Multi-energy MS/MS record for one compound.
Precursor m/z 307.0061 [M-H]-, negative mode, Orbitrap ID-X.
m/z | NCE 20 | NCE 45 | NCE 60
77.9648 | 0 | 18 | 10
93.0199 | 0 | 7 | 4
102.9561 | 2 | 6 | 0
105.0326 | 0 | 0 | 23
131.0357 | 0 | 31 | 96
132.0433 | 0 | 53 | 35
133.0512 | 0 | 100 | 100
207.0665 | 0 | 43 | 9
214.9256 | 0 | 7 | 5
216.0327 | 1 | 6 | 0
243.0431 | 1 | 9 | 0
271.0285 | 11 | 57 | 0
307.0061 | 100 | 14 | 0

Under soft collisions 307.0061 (C12H8ClN4O2S-) leads; under hard collisions 133.0512 (C6H5N4-) leads.
Best-fit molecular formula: C12H9ClN4O2S
Structure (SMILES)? c1nc2c(NS(=O)(=O)c3ccccc3Cl)cccn2n1
